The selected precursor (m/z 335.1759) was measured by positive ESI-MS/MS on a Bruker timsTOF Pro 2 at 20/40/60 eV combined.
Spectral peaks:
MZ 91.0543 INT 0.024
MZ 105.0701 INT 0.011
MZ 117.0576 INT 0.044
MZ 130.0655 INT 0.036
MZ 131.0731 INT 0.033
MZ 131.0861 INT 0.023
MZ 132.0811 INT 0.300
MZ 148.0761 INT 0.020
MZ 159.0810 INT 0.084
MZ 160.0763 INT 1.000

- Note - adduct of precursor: [M+H]+
- Molecule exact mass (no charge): 334.1681
- Precursor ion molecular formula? C21H23N2O2+
- Which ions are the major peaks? 160.0763 C10H10NO+; 159.0810 C11H11O+; 132.0811 C9H10N+
- Label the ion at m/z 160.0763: C10H10NO+
- Which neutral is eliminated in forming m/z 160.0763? C11H13NO
- Are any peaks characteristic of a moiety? 91.0543 = benzyl/tropylium
- Formula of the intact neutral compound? C21H22N2O2
- In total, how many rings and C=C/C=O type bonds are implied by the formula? 12
- Does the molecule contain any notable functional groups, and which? amide; lactam; benzene ring
- In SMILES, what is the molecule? CN1C(=O)Cc2cc(CNC(=O)c3cccc4c3CCCC4)ccc21
